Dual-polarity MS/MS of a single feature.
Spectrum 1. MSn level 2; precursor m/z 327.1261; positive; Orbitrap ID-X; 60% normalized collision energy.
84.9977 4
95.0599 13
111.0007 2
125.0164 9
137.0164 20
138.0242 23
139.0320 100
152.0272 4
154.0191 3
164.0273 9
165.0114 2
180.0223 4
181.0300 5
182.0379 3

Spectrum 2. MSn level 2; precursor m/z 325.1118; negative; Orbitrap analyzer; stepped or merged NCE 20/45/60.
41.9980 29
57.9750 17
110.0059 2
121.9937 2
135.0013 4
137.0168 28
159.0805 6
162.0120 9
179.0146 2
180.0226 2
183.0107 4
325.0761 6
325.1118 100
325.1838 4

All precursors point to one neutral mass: 326.1188 from 327.1261 as [M+H]+; 326.1191 from 325.1118 as [M-H]-.
formula: C17H18N4OS
fragments: from the [M+H]+ precursor, 164.0273 C7H6N3S+; 139.0320 C6H7N2S+; 138.0242 C6H6N2S+; 137.0164 C6H5N2S+; 125.0164 C5H5N2S+
smiles: Cc1nc2sccn2c1C(=O)NN=Cc1ccc(C(C)C)cc1
